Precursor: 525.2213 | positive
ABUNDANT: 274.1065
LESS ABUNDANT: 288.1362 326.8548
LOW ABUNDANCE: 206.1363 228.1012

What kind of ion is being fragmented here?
[2M+Na]+
Formula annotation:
C13H17NO4
MS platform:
Bruker timsTOF Pro 2
Collision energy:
60 eV
CCS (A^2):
268.2
